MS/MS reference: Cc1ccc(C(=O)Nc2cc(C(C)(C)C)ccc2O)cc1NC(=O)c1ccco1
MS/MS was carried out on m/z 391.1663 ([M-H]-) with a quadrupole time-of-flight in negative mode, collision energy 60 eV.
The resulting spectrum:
above 30% of base peak: [289.099 [C18H13N2O2-] / 190.088 [C11H12NO2-] / 175.064 [C10H9NO2-] / 174.056 [C10H8NO2-]]
5-30%: [305.130 [C19H17N2O2-] / 164.108 [C10H14NO-]]
below 5%: [323.142 [C19H19N2O3-] / 307.109 [C18H15N2O3-] / 279.152 [C18H19N2O-] / 263.119 [C17H15N2O-] / 174.092 [C11H12NO-] / 148.076 [C9H10NO-] / 132.045 [C8H6NO-]]
